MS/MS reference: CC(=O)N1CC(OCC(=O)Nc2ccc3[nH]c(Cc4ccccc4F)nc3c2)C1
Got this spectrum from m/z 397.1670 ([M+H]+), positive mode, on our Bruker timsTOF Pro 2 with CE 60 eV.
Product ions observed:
| Peak m/z | Relative | annotation |
| ---: | ---: | ---: |
| 109.045 | 999 | C7H6F+ |
| 131.061 | 113 |  |
| 145.066 | 146 |  |
| 158.072 | 354 |  |
| 170.073 | 103 |  |
| 171.079 | 110 |  |
| 186.067 | 198 | C10H8N3O+ |
| 207.092 | 230 | C14H11N2+ |
| 225.083 | 189 | C14H10FN2+ |
| 226.090 | 111 |  |
| 227.098 | 140 | C14H12FN2+ |
| 240.098 | 214 |  |
| 241.101 | 498 |  |
| 254.109 | 761 | C15H13FN3+ |
| 268.125 | 118 | C16H15FN3+ |
| 282.104 | 612 | C16H13FN3O+ |
CCS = 194.5
